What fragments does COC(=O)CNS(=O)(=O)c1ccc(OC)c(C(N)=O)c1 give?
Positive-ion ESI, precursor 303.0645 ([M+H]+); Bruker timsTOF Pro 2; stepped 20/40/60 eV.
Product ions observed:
#Peak m/z, relative abundance
79.0426, 12
95.0496, 66
107.0371, 16
122.0606, 10
133.0289, 7
134.0241, 6
134.0368, 13
135.0345, 23
150.0556, 81
152.0711, 5
166.0505, 11
214.0176, 100
226.0173, 5
243.0441, 30
286.0387, 17
303.0650, 9
